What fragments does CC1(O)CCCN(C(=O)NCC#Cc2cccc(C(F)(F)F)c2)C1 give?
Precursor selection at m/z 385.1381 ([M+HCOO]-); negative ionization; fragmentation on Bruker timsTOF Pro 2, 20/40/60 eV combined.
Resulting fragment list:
Mass | rel_int
169.028 | 0.685
224.033 | 0.060
225.042 | 0.057
226.049 | 0.048
255.075 | 0.068
339.133 | 1.000
CCS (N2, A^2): 191.9
